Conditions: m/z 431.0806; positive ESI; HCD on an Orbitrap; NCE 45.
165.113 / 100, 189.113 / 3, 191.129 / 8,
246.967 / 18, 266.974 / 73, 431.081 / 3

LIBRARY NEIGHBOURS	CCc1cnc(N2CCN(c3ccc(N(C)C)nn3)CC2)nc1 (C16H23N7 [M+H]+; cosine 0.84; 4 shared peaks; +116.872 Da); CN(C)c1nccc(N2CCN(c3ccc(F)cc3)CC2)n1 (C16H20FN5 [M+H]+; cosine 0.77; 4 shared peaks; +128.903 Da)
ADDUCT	[M+H]+
FORMULA	C16H18BrF3N6
SMILES	CN(C)c1ccnc(N2CCN(c3ncc(Br)cc3C(F)(F)F)CC2)n1
NAME	2-{4-[5-bromo-3-(trifluoromethyl)pyridin-2-yl]piperazin-1-yl}-N,N-dimethylpyrimidin-4-amine
